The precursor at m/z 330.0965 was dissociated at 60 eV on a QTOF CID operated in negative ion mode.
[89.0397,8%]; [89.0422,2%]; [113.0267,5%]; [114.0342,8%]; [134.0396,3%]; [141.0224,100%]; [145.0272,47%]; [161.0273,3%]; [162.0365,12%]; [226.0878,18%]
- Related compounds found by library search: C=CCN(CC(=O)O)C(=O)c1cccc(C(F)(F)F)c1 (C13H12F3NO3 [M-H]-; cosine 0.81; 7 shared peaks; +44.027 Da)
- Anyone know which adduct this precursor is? [M-H]-
- MONOISOTOPIC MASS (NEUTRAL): 331.1031
- Elemental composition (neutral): C15H16F3NO4
- Precursor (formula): C15H15F3NO4-
- Connectivity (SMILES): O=C(O)CN(C(=O)c1cccc(C(F)(F)F)c1)C1CCOCC1
